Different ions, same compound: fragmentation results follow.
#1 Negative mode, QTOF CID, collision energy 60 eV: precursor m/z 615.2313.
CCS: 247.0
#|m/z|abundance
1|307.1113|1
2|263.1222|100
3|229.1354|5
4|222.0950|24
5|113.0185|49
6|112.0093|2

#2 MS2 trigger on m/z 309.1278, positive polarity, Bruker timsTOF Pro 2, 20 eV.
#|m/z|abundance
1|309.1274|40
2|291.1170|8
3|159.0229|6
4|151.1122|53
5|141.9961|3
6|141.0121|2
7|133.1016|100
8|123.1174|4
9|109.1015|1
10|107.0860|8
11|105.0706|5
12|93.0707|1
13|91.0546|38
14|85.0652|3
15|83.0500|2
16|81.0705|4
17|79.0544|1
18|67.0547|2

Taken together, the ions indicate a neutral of 308.1193 from 615.2313 as [2M-H]-; 308.1205 from 309.1278 as [M+H]+.
{"formula": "C15H20N2O3S", "fragments": "from the [M+H]+ precursor, 291.1170 C15H19N2O2S+, 151.1122 C10H15O+, 133.1016 C10H13+, 107.0860 C8H11+, 91.0546 C7H7+", "smiles": "O=C(O)c1csc(CNC(=O)C2CC2C2CCCCC2)n1"}
